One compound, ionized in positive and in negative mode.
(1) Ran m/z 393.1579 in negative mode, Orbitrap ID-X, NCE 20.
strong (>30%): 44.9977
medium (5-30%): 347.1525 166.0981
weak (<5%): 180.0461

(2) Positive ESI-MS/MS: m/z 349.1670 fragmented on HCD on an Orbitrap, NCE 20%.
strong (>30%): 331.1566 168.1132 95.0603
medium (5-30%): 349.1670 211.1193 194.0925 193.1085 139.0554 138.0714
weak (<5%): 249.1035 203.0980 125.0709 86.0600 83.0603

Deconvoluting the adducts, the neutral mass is 348.1597 from 393.1579 as [M+HCOO]-, 348.1597 from 349.1670 as [M+H]+.
Which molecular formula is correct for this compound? C17H21FN4O3. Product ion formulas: from the [M+HCOO]- precursor, 347.1525 C17H20FN4O3-; 180.0461 C9H7FNO2-; 166.0981 C8H12N3O-. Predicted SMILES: Cn1cc(C2CN(C(=O)NCc3ccc(CO)c(F)c3)CCO2)cn1.
